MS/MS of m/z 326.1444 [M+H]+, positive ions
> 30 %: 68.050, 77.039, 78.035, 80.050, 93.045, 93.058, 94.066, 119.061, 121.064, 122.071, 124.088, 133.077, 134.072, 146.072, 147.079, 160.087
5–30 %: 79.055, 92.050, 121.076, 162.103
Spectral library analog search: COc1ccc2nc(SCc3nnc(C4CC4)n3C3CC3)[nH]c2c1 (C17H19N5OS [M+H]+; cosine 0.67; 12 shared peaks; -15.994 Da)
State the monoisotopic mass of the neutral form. 325.1361
Formula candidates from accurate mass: C8H19F4N5O4 (-0.6 ppm), C17H19N5S (+3.1 ppm), C9H15F4N9 (-4.7 ppm), C11H21ClF5N3 (+8.3 ppm); 37 CHNOPSFCl formulas within 10 ppm
Formula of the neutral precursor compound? C17H19N5S
Annotated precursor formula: C17H20N5S+
Fragmentation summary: 160.087 C9H10N3+, 134.072 C7H8N3+, 133.077 C8H9N2+, 124.088 C6H10N3+, 121.064 C6H7N3+, 119.061 C7H7N2+, 93.045 C5H5N2+, 77.039 C6H5+
Output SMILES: Cc1ccc2[nH]c(SCc3nnc(C4CC4)n3C3CC3)nc2c1
MS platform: Bruker timsTOF Pro 2
Energy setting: 60 eV
Collision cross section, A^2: 181.0
